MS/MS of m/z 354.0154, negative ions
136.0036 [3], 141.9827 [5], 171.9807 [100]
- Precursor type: [M+Cl]-
- Which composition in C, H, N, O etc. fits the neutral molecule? C12H14ClNO7
- Major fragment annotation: 171.9807 C6H3ClNO3-
- Rings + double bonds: 6
- Top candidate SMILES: CC1OC(Oc2ccc([N+](=O)[O-])cc2Cl)C(O)C(O)C1O
- MS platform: Orbitrap ID-X
- Collision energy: NCE 15/20/60 merged
